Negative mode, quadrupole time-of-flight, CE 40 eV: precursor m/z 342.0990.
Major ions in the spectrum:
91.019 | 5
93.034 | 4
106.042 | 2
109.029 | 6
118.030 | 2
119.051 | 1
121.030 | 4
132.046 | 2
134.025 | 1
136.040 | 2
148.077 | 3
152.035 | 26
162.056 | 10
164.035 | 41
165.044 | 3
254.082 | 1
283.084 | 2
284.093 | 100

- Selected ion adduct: [M-H]-
- MONOISOTOPIC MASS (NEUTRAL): 343.1056
- formula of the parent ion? C18H16NO6-
- Which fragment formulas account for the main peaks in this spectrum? 284.093 C16H14NO4-; 164.035 C8H6NO3-; 152.035 C7H6NO3-
- Interpret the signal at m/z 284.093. C16H14NO4-
- What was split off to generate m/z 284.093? C2H2O2
- Predicted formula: C18H17NO6
- In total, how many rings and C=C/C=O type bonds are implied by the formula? 11
- Detected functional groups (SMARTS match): carboxylic acid, amide, benzene ring
- Putative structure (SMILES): O=C(O)COc1ccc(CCNC(=O)c2cccc3c2OCO3)cc1
